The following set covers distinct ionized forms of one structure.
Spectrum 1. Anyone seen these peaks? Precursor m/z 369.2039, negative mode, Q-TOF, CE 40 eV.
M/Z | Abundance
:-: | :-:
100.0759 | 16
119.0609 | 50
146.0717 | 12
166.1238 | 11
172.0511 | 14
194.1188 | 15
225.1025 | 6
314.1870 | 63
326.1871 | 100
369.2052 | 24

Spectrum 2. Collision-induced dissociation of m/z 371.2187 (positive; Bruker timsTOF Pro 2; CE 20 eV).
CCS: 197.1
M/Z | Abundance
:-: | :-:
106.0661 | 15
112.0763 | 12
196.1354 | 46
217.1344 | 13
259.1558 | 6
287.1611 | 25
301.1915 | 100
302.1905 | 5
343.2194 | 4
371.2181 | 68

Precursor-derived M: 370.2112 from 369.2039 as [M-H]-, 370.2114 from 371.2187 as [M+H]+.
Deduce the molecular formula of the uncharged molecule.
C19H26N6O2
Top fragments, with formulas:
from the [M+H]+ precursor, 301.1915 C18H25N2O2+, 287.1611 C14H19N6O+, 217.1344 C13H17N2O+, 196.1354 C11H18NO2+, 106.0661 C7H8N+
Give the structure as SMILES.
CC(C)(C)C(=O)N1CCC(C(=O)Nc2ccc(Cc3nnn[nH]3)cc2)CC1
